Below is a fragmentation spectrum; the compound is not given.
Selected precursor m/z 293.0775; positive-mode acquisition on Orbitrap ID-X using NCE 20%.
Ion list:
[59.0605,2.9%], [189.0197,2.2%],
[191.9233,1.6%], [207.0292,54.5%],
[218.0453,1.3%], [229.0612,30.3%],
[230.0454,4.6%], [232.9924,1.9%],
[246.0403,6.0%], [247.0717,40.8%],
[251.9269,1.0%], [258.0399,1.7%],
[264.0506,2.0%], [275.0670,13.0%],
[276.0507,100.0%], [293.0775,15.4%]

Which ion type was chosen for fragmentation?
[M+H]+
NEUTRAL_LOSSES:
H3N (ammonia) to 276.0507; H2O (water) to 275.0670; CH2O2 (formic acid (or H2O + CO)) to 247.0717
Which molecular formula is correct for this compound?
C13H12N2O6
Top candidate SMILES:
NC(CNC(=O)c1cc2ccc(O)cc2oc1=O)C(=O)O
Assigned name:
HADA
